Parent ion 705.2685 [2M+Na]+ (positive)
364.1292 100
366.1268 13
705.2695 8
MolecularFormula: C17H24ClNO4. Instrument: Bruker timsTOF Pro 2. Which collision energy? 20 eV. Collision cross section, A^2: 264.9.
